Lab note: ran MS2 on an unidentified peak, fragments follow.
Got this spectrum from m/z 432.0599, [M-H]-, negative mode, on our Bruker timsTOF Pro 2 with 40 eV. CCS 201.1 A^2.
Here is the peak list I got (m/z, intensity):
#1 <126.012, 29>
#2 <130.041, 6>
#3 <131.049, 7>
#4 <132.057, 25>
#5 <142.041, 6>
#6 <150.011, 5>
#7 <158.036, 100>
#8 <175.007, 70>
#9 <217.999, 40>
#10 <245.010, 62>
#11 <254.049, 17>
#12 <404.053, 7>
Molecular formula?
C18H11ClF3N7O
Substructures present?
amide, benzene ring, pyrazole, trifluoromethyl, aryl chloride
Which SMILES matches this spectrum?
O=C(Nc1ccc(-n2cnnn2)cc1)c1cnn(-c2ccc(Cl)cc2)c1C(F)(F)F
